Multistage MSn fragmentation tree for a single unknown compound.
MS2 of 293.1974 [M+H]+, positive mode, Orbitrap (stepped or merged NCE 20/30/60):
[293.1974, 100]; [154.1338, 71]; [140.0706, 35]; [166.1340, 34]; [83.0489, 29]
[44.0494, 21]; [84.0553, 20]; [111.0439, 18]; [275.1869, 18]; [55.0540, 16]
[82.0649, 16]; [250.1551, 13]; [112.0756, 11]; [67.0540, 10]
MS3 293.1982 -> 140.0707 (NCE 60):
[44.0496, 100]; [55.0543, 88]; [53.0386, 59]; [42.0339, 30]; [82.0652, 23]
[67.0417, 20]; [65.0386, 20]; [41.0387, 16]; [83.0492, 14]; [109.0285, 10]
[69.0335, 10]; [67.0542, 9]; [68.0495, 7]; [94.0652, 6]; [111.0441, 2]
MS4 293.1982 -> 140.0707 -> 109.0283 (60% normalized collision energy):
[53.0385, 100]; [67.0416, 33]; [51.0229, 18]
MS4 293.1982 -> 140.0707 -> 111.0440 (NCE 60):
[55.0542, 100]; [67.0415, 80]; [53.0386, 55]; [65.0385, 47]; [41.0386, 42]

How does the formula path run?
C15H25N4O2+ -(C8H15N3)-> C7H10NO2+ -(CH5N)-> C6H5O2+
C15H25N4O2+ -(C8H15N3)-> C7H10NO2+ -(CH3N)-> C6H7O2+
- what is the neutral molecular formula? C15H24N4O2
- Connectivity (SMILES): CC(C)CCn1ccc(NC(=O)C23CNCC2COC3)n1
